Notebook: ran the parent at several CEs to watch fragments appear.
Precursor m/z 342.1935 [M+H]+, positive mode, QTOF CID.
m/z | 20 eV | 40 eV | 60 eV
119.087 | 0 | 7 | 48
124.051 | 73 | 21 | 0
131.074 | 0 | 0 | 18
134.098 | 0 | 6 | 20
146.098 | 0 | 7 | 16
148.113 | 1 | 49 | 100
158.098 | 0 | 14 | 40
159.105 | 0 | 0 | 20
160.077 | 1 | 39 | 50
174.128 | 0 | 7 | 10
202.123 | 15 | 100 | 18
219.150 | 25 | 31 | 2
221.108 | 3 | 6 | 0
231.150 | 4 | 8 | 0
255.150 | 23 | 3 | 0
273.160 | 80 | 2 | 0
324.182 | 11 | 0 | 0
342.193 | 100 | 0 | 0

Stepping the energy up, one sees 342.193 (C18H24N5O2+) lose its lead to 148.113 (C10H14N+).
FRAGMENTS	324.182 C18H22N5O+; 273.160 C16H21N2O2+; 255.150 C16H19N2O+; 219.150 C13H19N2O+; 202.123 C13H16NO+; 174.128 C12H16N+; 160.077 C10H10NO+; 159.105 C11H13N+
FORMULA	C18H23N5O2
SMILES	C(=O)(CCn1cncn1)NC1CCN(c2c(C)cc(C)cc2C)C1=O
